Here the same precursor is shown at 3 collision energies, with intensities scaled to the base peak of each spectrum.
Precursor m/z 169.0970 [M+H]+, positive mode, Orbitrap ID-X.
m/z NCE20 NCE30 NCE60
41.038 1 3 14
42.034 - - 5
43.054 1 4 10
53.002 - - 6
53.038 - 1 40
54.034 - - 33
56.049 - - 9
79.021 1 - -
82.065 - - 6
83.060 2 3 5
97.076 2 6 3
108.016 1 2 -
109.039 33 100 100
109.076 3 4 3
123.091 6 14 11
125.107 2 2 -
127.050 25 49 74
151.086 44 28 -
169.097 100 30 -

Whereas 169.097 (C8H13N2O2+) is the most intense fragment under gentle conditions, 109.039 (C5H5N2O+) prevails under harsh ones.
formula: C8H12N2O2
smiles: Cc1cc(C(=O)O)nn1C(C)C
